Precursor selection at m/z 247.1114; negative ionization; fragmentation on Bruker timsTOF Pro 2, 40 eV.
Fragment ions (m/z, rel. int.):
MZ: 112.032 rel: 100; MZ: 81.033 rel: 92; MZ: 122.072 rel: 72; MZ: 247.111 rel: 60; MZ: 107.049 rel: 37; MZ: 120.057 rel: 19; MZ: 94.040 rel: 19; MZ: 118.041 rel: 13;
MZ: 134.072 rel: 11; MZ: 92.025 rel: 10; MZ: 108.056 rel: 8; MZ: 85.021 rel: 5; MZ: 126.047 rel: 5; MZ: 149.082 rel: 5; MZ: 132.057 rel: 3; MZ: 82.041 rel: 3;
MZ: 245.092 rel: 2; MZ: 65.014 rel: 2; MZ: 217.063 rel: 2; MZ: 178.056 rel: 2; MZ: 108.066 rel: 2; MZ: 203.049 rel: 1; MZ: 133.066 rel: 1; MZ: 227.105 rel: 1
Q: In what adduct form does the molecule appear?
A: [M-H]-
Q: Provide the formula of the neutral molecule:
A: C11H13FN6
Q: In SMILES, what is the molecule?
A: Fc1cnc(N2CCCC(c3nnc[nH]3)C2)nc1
Q: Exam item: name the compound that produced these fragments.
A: 5-fluoro-2-[3-(4H-1,2,4-triazol-3-yl)piperidin-1-yl]pyrimidine
